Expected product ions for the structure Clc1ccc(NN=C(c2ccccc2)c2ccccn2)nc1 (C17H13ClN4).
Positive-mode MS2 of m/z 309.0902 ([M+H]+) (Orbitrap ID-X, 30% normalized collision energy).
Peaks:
79.0415,8
80.0493,17
95.0361,2
95.0489,2
96.0442,16
128.0135,38
169.0889,2
181.0761,100
230.0483,29
246.1029,4
273.1144,3
309.0905,15
